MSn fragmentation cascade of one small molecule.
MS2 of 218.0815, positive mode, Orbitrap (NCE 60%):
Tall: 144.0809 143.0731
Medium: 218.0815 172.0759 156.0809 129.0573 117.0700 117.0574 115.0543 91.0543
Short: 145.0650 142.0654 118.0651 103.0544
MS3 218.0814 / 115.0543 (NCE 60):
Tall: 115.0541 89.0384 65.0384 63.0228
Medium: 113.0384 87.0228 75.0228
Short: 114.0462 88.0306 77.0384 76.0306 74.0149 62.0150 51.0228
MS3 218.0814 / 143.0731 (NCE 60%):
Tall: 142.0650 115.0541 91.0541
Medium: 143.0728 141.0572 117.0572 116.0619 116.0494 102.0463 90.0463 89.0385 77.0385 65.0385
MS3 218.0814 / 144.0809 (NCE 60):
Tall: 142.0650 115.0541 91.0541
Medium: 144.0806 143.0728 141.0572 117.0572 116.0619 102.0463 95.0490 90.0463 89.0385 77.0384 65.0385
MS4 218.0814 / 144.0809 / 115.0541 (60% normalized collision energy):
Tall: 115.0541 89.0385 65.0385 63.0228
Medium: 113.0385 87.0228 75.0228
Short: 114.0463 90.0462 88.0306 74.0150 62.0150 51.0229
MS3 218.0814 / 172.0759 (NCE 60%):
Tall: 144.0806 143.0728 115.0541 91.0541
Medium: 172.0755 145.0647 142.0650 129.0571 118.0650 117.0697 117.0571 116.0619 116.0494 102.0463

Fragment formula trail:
C12H12NO3+, minus C2H3O3 gives C10H9N+
C12H12NO3+, minus C2H2O3 gives C10H10N+, minus CH3N gives C9H7+
C12H12NO3+, minus CH2O2 gives C11H10NO+
Question: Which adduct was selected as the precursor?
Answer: [M+H]+
Question: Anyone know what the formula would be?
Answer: C12H11NO3
Question: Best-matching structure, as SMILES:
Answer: Cc1cc(C)c2[nH]cc(C(=O)O)c(=O)c2c1
